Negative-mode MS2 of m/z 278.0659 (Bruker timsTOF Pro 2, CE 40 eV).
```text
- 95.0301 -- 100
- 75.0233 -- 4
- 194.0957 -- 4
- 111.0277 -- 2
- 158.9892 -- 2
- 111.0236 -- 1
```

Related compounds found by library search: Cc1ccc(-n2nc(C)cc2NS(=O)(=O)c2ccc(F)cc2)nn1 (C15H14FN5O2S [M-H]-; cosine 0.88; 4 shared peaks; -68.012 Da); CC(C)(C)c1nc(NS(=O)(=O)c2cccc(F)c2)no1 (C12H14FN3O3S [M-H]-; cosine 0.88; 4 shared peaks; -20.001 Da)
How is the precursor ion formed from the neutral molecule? [M-H]-
Determine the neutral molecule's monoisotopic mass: 279.0729
Elemental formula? C14H14FNO2S
Main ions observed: 95.0301 C6H4F-, 75.0233 C6H3-
Compound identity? N-(2,4-dimethylphenyl)-2-fluorobenzene-1-sulfonamide
Structure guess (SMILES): Cc1ccc(NS(=O)(=O)c2ccccc2F)c(C)c1
